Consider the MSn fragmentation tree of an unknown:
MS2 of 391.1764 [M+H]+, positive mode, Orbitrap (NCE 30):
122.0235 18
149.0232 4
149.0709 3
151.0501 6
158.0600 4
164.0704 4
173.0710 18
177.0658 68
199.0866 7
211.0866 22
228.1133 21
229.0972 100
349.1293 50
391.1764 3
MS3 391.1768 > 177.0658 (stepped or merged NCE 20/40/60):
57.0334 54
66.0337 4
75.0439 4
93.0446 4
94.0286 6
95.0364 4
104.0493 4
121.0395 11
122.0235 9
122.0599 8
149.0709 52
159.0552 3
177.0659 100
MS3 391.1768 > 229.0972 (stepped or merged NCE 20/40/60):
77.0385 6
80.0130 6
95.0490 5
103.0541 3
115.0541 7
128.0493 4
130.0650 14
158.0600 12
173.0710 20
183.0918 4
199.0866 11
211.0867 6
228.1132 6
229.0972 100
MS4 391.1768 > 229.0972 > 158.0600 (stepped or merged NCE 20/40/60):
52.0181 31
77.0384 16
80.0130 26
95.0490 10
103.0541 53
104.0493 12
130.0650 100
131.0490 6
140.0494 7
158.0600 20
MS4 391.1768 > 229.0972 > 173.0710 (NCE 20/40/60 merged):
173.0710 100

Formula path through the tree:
C22H23N4O3+ -(C13H14N2O)-> C9H9N2O2+
Q: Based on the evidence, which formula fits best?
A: C22H22N4O3
Q: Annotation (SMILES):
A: CC(C)Oc1ccc(C(=O)N2CC(n3nc(-c4ccccc4)ccc3=O)C2)cn1
